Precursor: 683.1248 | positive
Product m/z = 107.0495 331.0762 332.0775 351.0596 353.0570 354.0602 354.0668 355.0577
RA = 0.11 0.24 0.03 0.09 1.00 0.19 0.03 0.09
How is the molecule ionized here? [2M+Na]+. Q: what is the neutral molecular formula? C16H14N2O4S. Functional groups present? sulfone; phenol; benzene ring. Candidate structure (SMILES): CS(=O)(=O)c1ccc(-c2noc(Cc3cccc(O)c3)n2)cc1. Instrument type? Bruker timsTOF Pro 2. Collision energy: stepped 20/40/60 eV. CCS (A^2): 252.6.
